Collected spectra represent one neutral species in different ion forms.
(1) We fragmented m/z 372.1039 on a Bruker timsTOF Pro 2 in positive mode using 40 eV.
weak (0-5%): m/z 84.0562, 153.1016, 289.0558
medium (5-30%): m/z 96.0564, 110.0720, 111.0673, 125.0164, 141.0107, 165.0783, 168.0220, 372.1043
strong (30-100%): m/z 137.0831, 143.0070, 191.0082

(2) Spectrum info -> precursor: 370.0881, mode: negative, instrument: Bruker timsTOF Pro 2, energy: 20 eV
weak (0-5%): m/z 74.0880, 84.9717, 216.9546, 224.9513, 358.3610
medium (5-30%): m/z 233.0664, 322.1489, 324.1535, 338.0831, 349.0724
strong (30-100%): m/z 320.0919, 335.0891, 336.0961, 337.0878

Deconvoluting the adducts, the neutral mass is 371.0966 from 372.1039 as [M+H]+, 371.0954 from 370.0881 as [M-H]-.
Determine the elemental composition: C15H16ClF2N5O2. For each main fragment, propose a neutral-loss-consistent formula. from the [M+H]+ precursor, 289.0558 C12H12ClF2N2O2+; 191.0082 C8H6ClF2O+; 141.0107 C7H6ClO+. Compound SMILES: Cc1nnc2n1CC(C(=O)NCc1c(Cl)cccc1OC(F)F)NC2.
